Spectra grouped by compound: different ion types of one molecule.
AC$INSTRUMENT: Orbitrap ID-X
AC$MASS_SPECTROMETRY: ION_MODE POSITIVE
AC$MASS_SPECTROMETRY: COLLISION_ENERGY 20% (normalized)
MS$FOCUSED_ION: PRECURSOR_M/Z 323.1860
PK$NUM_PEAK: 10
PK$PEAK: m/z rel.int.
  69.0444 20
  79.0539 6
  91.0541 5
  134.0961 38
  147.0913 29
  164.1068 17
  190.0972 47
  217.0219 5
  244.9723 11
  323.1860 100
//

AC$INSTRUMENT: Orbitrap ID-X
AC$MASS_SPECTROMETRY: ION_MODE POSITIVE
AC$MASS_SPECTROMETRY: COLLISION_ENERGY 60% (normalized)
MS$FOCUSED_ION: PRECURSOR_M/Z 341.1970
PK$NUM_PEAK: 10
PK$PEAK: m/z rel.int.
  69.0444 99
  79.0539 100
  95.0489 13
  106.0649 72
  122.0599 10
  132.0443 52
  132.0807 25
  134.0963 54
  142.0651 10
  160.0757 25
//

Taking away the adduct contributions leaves 340.1893 from 323.1860 as [M+H-H2O]+, 340.1897 from 341.1970 as [M+H]+.
Determine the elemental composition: C19H24N4O2. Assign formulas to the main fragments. from the [M+H]+ precursor, 134.0963 C9H12N+; 132.0443 C8H6NO+; 106.0649 C7H8N+; 79.0539 C6H7+; 69.0444 C3H5N2+. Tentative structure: O=C(NC1CC(Cn2cccn2)CC1O)N1CCCc2ccccc21.
